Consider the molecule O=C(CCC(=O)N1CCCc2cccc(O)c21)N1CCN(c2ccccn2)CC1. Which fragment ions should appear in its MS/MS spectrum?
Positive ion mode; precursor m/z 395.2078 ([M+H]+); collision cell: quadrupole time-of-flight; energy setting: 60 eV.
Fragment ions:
>30%: m/z 147.0922 [C9H11N2+]
5-30%: m/z 121.0765 [C7H9N2+], 78.0346 [C5H4N+], 148.0882 [C8H10N3+], 132.0687 [C8H8N2+], 150.0922 [C9H12NO+], 164.1188 [C9H14N3+], 126.0556 [C6H8NO2+], 119.0610 [C7H7N2+], 98.0609 [C5H8NO+], 131.0593 [C8H7N2+]
<5%: m/z 218.1291 [C12H16N3O+], 176.0713 [C10H10NO2+], 105.0454 [C6H5N2+], 148.0403 [C8H6NO2+], 232.0975 [C13H14NO3+]
